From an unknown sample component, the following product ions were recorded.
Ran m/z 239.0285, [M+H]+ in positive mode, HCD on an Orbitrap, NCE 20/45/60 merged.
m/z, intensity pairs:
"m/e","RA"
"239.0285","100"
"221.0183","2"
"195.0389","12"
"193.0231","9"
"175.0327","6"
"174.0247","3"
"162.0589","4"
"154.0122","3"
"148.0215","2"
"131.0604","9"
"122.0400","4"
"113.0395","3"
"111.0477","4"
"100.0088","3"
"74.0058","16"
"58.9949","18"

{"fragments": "195.0389 C9H8FN2S+, 193.0231 C9H6FN2S+, 175.0327 C9H7N2S+, 122.0400 C7H5FN+, 111.0477 C6H6FN+", "formula": "C10H7FN2O2S", "rdbe": "8", "smiles": "O=C(O)c1ccc(Nc2nccs2)cc1F"}
